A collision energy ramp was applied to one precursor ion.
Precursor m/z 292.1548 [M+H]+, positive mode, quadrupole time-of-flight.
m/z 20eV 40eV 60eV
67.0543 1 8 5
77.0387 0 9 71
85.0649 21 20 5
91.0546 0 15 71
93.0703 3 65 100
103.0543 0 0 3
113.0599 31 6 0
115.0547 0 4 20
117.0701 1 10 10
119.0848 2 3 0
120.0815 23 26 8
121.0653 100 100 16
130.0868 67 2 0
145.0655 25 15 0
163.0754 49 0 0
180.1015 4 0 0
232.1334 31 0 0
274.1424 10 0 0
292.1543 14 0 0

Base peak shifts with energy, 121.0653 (C8H9O+) first, then 93.0703 (C7H9+) at the top of the ramp.
Formula	C16H21NO4
Smiles	Cc1ccccc1C(CC(=O)O)NC(=O)C1CCOCC1
